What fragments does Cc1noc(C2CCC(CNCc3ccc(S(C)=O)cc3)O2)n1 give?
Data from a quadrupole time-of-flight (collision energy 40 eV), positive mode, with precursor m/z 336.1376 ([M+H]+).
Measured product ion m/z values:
77.0395: 3%
107.0500: 100%
138.0142: 24%
153.0377: 21%
